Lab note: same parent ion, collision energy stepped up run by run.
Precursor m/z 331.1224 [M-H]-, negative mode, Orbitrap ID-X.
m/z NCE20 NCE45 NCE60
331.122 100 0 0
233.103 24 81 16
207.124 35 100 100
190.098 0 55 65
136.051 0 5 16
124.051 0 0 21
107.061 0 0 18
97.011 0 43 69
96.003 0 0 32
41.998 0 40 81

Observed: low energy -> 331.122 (C16H19N4O2S-) base peak; high energy -> 207.124 (C10H15N4O-) base peak.
1. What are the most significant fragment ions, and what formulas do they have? 233.103 C11H13N4O2-; 207.124 C10H15N4O-; 190.098 C10H12N3O-; 136.051 C6H6N3O-; 124.051 C5H6N3O-; 107.061 C6H7N2-; 97.011 C5H5S-; 96.003 C5H4S-
2. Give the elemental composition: C16H20N4O2S
3. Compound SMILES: Cc1cc(=O)nc(N2CCC(NC(=O)Cc3cccs3)CC2)[nH]1
